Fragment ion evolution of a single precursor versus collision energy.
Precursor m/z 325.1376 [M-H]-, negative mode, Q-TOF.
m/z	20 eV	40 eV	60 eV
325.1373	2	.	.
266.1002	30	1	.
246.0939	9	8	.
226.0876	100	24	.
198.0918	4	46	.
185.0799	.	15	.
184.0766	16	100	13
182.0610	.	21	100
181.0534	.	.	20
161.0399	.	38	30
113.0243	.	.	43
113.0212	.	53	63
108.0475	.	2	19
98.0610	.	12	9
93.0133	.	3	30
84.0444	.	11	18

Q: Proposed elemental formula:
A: C16H20F2N2O3
Q: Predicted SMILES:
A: NC(=O)CC1(O)CCCN(C(=O)CCc2cccc(F)c2F)C1
